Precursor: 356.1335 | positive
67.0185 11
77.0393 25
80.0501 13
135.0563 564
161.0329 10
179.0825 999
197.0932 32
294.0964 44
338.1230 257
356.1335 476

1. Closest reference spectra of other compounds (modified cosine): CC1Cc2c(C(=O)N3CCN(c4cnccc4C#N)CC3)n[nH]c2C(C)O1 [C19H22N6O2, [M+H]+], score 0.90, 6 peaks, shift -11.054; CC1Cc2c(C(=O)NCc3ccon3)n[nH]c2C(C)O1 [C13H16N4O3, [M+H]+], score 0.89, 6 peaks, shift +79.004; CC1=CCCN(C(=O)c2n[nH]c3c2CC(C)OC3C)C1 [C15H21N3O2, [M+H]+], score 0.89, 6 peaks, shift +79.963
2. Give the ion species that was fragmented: [M+H]+
3. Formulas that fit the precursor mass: C17H20ClF2N3O (-0.2 ppm), C15H16F3N5O2 (+1.7 ppm), C12H17N7O6 (+6.2 ppm), C17H23ClFN3S (-6.5 ppm), C8H21F3N5O5P (+8.4 ppm); 75 CHNOPSFCl formulas within 10 ppm
4. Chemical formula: C15H16F3N5O2
5. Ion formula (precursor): C15H17F3N5O2+
6. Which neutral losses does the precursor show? H2O (water) to 338.1230
7. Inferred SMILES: CC1Cc2c(C(=O)NCc3nccc(C(F)(F)F)n3)n[nH]c2C(C)O1
8. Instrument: Bruker timsTOF Pro 2
9. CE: stepped 20/40/60 eV
10. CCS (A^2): 178.8
